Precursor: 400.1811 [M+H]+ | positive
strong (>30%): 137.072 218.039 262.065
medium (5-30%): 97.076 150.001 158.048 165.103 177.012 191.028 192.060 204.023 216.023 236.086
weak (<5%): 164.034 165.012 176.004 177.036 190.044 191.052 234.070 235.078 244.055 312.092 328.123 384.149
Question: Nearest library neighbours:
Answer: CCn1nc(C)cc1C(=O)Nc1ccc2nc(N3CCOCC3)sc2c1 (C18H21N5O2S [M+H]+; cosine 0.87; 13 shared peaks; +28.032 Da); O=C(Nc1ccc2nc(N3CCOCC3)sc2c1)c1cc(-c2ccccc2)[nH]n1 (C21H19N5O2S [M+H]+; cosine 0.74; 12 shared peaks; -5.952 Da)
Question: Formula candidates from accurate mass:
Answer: C11H27FN9O2PS (+2.0 ppm), C20H25N5O2S (+2.3 ppm), C27H26ClN (-3.9 ppm), C15H23F2N9S (-6.8 ppm), C16H27F2NO8 (+8.4 ppm); 92 CHNOPSFCl formulas within 10 ppm
Question: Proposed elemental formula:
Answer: C20H25N5O2S
Question: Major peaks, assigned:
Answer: 218.039 C10H8N3OS+, 191.028 C9H7N2OS+, 137.072 C7H9N2O+
Question: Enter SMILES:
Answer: CCn1nc(C(C)C)cc1C(=O)Nc1ccc2nc(N3CCOCC3)sc2c1
Question: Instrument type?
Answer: Bruker timsTOF Pro 2
Question: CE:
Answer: 60 eV
Question: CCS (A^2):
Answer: 213.1
